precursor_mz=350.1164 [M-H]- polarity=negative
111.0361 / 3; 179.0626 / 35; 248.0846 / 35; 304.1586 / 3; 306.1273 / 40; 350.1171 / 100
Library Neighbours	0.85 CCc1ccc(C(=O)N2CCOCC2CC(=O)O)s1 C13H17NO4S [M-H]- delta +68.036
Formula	C16H18FN3O5
Precursor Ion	C16H17FN3O5-
Smiles	O=C(O)CC1COCCN1C(=O)c1cc(N2CCNC2=O)ccc1F
Instrument	Bruker timsTOF Pro 2
Collision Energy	20 eV
Ccs	178.2
